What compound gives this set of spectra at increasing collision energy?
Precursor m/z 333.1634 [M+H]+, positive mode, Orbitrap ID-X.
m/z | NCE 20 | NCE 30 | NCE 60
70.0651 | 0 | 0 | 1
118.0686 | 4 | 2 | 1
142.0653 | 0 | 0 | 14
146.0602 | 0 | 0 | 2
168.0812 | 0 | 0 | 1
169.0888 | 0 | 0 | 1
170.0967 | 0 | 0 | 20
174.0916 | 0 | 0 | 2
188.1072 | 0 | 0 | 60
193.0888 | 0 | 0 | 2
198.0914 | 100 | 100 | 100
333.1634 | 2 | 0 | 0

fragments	198.0914 C13H12NO+; 170.0967 C12H12N+; 142.0653 C10H8N+
formula	C18H24N2O2S
name	EiM08-40300
smiles	CSCCC(CO)NC(=O)c1ccc2[nH]c3c(c2c1)CCCC3
